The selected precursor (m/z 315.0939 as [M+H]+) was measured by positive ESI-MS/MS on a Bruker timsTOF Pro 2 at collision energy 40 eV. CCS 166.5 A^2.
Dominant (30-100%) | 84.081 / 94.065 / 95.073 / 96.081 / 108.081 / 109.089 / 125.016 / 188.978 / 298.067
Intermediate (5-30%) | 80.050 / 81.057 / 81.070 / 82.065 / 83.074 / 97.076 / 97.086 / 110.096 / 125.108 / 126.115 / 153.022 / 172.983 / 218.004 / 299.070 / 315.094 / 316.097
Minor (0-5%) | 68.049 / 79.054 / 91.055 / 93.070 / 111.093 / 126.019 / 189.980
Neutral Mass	314.0856
Precursor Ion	C14H20ClN2O2S+
Fragments	298.067 C14H17ClNO2S+, 188.978 C7H6ClO2S+, 125.016 C7H6Cl+, 109.089 C7H11N+, 96.081 C6H10N+, 95.073 C6H9N+, 94.065 C6H8N+, 84.081 C5H10N+
Neutral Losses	H3N (ammonia) to 298.067
Diagnostic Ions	125.016 = chlorobenzyl, 84.081 = tetrahydropyridinium (piperidine type)
Formula	C14H19ClN2O2S
Rdbe	6
Groups	secondary amine, sulfonamide, benzene ring, piperidine, pyrrolidine, aryl chloride
Smiles	Cc1cccc(S(=O)(=O)N2CCCC3CNCC32)c1Cl
